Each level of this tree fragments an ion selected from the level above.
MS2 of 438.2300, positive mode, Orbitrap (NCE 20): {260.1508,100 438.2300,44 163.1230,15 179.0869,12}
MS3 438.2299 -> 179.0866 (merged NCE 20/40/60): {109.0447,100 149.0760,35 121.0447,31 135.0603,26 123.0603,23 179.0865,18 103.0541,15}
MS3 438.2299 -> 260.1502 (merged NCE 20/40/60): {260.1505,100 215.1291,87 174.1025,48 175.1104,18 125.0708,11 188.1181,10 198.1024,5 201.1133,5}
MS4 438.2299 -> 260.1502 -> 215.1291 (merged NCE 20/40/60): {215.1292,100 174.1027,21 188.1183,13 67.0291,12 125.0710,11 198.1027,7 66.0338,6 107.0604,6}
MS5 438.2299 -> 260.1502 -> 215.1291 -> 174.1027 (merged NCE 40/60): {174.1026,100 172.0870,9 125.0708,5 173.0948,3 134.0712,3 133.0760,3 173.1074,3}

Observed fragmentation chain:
C24H29FN5O2+ -(C13H17N5O)-> C11H12FO+
C24H29FN5O2+ -(C11H11FO)-> C13H18N5O+ -(CH3NO)-> C12H15N4+ -(C2H3N)-> C10H12N3+
What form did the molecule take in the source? [M+H]+. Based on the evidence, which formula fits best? C24H28FN5O2. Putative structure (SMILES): Cc1cc(C)nc(-n2nc(C)c(CC(=O)NC3(c4ccc(F)cc4)CCOCC3)c2C)n1.
